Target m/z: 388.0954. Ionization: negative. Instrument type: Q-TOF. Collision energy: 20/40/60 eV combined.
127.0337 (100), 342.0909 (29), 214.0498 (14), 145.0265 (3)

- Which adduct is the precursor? [M+HCOO]-
- Neutral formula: C15H16F3N3OS
- What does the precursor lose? CH2O2 (formic acid from the adduct) to 342.0909
- Annotated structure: Cc1nc(CNC(=O)NC(C)c2ccccc2C(F)(F)F)cs1
